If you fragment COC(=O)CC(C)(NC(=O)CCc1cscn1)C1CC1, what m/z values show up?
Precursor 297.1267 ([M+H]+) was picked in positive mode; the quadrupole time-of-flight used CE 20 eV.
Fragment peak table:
Abundant: 140.0170	157.0437. Less abundant: 81.0699	99.0808	109.0653	141.0916	297.1273.
CCS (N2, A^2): 169.0
